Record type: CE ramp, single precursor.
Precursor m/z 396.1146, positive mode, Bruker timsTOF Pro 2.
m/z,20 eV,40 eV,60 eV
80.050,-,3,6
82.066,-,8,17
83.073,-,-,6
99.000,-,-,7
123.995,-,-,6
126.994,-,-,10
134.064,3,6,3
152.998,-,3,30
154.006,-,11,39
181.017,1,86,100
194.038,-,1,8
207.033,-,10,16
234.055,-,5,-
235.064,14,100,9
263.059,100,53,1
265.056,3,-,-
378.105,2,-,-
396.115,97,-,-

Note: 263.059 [C13H12ClN2O2+] is the top peak at low CE, replaced by 181.017 [C8H6ClN2O+] once the energy is high.
Give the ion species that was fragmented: [M+H]+
Identify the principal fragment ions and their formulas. 263.059 C13H12ClN2O2+; 235.064 C12H12ClN2O+; 207.033 C10H8ClN2O+; 181.017 C8H6ClN2O+; 154.006 C7H5ClNO+; 82.066 C5H8N+
State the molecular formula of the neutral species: C18H22ClN3O3S
SMILES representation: C1(C(=O)N2CCS(=O)C(C)C2)CCN(c2noc3ccc(Cl)cc23)CC1
